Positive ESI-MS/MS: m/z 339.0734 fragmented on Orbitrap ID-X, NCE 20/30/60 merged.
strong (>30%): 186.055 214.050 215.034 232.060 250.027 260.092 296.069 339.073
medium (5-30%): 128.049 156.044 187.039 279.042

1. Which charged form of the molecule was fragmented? [M+H]+
2. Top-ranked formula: C15H15ClN2O5
3. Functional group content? ester, urea, benzene ring, aryl chloride
4. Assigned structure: CCOC(=O)C1=C(C)NC(=O)NC1c1cc2c(cc1Cl)OCO2
